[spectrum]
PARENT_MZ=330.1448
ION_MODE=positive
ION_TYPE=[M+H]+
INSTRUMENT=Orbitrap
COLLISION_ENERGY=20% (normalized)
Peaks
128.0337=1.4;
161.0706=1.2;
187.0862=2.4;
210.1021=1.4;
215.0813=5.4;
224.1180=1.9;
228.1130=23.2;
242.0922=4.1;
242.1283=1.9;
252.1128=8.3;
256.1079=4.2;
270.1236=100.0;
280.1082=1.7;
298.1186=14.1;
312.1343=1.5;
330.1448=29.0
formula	C17H19N3O4
groups	amide; methoxy; benzene ring
smiles	COCC(=O)N1CCCc2ccc(NC(=O)c3cc(C)on3)cc21
